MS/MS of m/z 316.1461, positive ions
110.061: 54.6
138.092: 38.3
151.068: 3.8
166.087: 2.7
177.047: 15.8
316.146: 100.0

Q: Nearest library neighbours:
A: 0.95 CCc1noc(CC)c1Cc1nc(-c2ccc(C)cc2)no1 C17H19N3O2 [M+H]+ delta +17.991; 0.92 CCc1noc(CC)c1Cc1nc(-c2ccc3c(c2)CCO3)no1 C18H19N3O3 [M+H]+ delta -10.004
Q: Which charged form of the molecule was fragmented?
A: [M+H]+
Q: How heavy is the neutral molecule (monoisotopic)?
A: 315.1383
Q: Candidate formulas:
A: C17H18FN3O2 (+1.6 ppm), C11H23ClFN3O4 (+8.6 ppm), C12H16F3N7 (-9.9 ppm); 34 CHNOPSFCl formulas within 10 ppm
Q: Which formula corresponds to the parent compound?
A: C17H18FN3O2
Q: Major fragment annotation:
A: 177.047 C9H6FN2O+; 151.068 C8H8FN2+
Q: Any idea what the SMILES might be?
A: CCc1noc(CC)c1Cc1nc(-c2ccc(C)c(F)c2)no1
Q: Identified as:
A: 5-[(3,5-diethyl-1,2-oxazol-4-yl)methyl]-3-(3-fluoro-4-methylphenyl)-1,2,4-oxadiazole
Q: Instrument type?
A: Bruker timsTOF Pro 2
Q: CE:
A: 20 eV
Q: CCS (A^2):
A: 181.0
